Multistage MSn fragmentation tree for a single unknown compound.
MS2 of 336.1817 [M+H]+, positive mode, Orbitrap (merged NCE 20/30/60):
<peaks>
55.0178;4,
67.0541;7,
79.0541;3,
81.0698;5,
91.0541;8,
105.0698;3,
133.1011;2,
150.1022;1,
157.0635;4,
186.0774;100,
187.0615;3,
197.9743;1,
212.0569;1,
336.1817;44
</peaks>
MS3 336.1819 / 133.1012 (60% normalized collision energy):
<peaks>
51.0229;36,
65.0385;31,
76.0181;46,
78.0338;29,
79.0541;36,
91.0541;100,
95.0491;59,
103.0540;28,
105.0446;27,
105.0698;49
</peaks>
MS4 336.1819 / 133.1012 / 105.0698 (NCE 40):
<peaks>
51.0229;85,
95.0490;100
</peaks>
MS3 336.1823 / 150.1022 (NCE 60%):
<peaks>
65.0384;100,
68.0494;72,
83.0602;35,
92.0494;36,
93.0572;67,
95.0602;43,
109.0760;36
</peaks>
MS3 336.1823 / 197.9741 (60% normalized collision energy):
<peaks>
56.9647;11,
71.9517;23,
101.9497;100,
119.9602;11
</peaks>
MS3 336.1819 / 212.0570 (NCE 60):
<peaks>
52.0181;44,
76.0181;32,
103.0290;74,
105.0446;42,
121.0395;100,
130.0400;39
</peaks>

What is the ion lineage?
C19H22N5O+, minus C9H16 gives C10H6N5O+
1. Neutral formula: C19H21N5O
2. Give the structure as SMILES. c1cnc(-n2cccn2)c(-c2noc(C3CC3C3CCCCC3)n2)c1
